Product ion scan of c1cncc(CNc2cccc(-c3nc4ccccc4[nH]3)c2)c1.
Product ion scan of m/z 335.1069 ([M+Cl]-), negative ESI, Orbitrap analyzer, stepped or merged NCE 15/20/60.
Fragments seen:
strong (>30%): 207.0793 [C13H9N3-] 299.1301 [C19H15N4-]
medium (5-30%): 180.0686
